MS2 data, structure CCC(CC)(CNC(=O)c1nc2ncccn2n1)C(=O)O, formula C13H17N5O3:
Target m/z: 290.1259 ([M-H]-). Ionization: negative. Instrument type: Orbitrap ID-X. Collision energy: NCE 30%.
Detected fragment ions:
strong (>30%): 41.998 [CNO-] 119.036 [C5H3N4-]
medium (5-30%): 162.042 [C6H4N5O-] 290.125 [C13H16N5O3-]
